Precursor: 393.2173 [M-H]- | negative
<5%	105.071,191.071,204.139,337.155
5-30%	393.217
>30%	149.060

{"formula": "C24H30N2O3", "class": "Benzopyrans / 1-benzopyrans", "smiles": "Cc1cc(C)cc(C(=O)N(NC(=O)c2ccc3c(c2C)CCCO3)C(C)(C)C)c1", "name": "chromafenozide", "instrument": "Orbitrap ID-X", "collision_energy": "NCE 30"}
